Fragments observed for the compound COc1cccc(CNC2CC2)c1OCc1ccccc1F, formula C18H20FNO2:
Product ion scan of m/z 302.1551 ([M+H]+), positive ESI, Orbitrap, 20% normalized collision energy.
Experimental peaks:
peak_list = {70.0649: 52, 71.0489: 79, 91.0540: 89, 99.0439: 28, 109.0446: 773, 137.0597: 27, 162.1277: 256, 173.0397: 24, 181.0660: 132, 185.0762: 182, 213.0712: 421, 217.1025: 63, 245.0974: 1000, 302.1557: 178}
